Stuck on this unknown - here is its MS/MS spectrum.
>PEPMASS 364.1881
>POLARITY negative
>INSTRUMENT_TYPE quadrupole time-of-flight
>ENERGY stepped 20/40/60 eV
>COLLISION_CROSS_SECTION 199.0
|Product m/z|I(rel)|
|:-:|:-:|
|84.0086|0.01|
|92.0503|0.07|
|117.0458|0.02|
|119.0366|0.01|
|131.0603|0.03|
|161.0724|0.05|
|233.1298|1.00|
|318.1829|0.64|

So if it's [M+HCOO]-, the molecule itself is 364.1881 - 44.9982 = 319.1899 Da.
Only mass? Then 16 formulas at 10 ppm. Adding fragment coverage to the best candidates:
C17H25N3O3 +1.0 ppm, 100%
C15H22FN7 -6.8 ppm, 100%
C13H21N9O +9.4 ppm, 100%
No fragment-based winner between C17H25N3O3 and C15H22FN7; C17H25N3O3 is assigned (+1.0 ppm, RDBE 7).
Key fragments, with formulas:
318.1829 C17H24N3O3-, loss of formic acid from the adduct (CH2O2)
233.1298 C13H17N2O2-, loss of C5H9NO3
161.0724 C9H9N2O-, loss of C9H17NO4
92.0503 C6H6N-, loss of C12H20N2O5
Product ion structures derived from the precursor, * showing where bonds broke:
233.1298 *Nc1ccc(C(=O)N2CCOCC2(C)C)cc1
92.0503 *Nc1ccc(*)cc1
Correct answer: CC(C)NC(=O)Nc1ccc(C(=O)N2CCOCC2(C)C)cc1 with formula C17H25N3O3
